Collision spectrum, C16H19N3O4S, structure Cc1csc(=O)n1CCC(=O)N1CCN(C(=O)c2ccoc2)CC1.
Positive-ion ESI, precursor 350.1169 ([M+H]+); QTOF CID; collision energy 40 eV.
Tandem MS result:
95.0131 (Intensität 0.803)
100.0219 (Intensität 0.093)
116.0167 (Intensität 1.000)
118.0132 (Intensität 0.046)
128.0169 (Intensität 0.293)
138.0543 (Intensität 0.029)
164.0715 (Intensität 0.028)
170.0274 (Intensität 0.739)
172.0249 (Intensität 0.040)
181.0966 (Intensität 0.151)
235.1082 (Intensität 0.052)
CCS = 173.4
